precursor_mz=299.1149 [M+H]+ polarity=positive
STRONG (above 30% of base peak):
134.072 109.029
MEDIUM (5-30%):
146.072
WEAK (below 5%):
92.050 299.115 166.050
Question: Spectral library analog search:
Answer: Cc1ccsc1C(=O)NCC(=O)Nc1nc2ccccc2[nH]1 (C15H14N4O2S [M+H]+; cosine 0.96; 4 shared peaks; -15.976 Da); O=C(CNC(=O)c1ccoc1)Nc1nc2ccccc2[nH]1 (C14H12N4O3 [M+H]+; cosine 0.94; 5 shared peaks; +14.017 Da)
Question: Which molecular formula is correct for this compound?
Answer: C15H14N4O3
Question: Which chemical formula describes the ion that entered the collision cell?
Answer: C15H15N4O3+
Question: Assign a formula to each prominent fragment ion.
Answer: 146.072 C8H8N3+, 134.072 C7H8N3+, 109.029 C6H5O2+
Question: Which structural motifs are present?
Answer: amide, benzene ring, furan, imidazole
Question: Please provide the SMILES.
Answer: Cc1occc1C(=O)NCC(=O)Nc1nc2ccccc2[nH]1
Question: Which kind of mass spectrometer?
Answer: Bruker timsTOF Pro 2
Question: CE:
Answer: stepped 20/40/60 eV
Question: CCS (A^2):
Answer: 172.3
